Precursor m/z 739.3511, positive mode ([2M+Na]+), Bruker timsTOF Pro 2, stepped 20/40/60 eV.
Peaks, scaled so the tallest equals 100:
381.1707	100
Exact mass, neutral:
358.1805
Which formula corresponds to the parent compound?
C19H23FN4O2
